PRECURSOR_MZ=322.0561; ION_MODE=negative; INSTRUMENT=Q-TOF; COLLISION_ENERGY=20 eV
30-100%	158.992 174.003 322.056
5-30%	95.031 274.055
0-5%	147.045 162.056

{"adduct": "[M-H]-", "neutral_mass": "323.0628", "precursor_ion": "C15H13FNO4S-", "fragments": "174.003 C6H5FNO2S-, 162.056 C9H8NO2-, 158.992 C6H4FO2S-, 95.031 C6H4F-", "formula": "C15H14FNO4S", "rdbe": "9", "groups": "carboxylic acid; sulfonamide; benzene ring; aryl fluoride", "name": "2-(2-fluorobenzenesulfonamido)-3-phenylpropanoic acid", "smiles": "c1cccc(F)c1S(=O)(=O)NC(Cc1ccccc1)C(=O)O"}
